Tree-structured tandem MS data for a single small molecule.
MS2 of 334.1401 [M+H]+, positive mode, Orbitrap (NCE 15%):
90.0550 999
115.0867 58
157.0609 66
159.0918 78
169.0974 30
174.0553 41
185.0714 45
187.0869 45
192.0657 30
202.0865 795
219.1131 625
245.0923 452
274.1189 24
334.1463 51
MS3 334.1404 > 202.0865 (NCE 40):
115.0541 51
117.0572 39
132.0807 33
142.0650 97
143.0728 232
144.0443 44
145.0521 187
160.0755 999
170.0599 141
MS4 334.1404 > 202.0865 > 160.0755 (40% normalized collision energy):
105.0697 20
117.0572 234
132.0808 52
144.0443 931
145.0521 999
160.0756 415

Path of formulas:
C16H20N3O5+ -(C4H8N2O3)-> C12H12NO2+ -(C2H2O)-> C10H10NO+
{"formula": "C16H19N3O5", "smiles": "COC(=O)CNC(=O)NC(Cc1c[nH]c2ccccc12)C(=O)OC"}
